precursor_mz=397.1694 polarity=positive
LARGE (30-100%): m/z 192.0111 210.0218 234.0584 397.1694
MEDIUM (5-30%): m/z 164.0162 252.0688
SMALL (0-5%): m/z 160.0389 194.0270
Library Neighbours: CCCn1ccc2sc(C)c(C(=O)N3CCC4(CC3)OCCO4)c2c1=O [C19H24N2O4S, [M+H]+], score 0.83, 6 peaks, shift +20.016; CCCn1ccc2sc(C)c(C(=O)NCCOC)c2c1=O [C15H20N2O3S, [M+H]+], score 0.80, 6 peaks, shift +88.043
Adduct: [M+H]+
Candidate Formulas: C21H24N4O2S (+0.3 ppm), C29H20N2 (-1.3 ppm), C13H28N6O4S2 (+2.0 ppm); 62 CHNOPSFCl formulas within 5 ppm
Formula: C21H24N4O2S
Fragments: 234.0584 C12H12NO2S+, 192.0111 C9H6NO2S+, 164.0162 C8H6NOS+
Smiles: CCCn1ccc2sc(C)c(C(=O)N3CCN(c4ccccn4)CC3)c2c1=O
Name: 2-METHYL-5-PROPYL-3-[4-(PYRIDIN-2-YL)PIPERAZINE-1-CARBONYL]-4H,5H-THIENO[3,2-C]PYRIDIN-4-ONE
Instrument: Orbitrap ID-X
Collision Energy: merged NCE 20/30/60
